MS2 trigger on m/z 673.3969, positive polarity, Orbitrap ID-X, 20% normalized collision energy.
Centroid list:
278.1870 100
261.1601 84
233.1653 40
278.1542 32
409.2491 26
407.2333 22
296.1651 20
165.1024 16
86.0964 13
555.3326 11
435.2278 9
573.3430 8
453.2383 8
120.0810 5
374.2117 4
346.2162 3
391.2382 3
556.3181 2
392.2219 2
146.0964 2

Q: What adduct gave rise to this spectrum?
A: [M+H]+
Q: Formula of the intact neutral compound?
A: C39H52N4O6
Q: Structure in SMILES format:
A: CC(C)CC(NC(=O)C(Cc1ccccc1)CC(O)C(Cc1ccccc1)NC(=O)OC(C)(C)C)C(=O)NC(Cc1ccccc1)C(N)=O
